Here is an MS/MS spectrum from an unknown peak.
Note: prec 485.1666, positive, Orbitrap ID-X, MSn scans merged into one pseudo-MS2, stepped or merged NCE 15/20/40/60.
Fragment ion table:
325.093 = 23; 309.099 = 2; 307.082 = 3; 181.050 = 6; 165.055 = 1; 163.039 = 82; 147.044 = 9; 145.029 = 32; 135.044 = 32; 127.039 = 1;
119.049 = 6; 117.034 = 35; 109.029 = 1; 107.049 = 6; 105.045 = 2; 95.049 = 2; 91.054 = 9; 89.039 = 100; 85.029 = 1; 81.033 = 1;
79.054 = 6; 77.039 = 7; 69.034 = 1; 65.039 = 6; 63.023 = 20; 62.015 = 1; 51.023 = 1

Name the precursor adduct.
[M+H]+
Based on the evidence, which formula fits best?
C22H28O12
What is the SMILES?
CC(COC1OC(COC(=O)C=Cc2ccc(O)c(O)c2)C(O)C(O)C1O)C1(O)COC(=O)C1
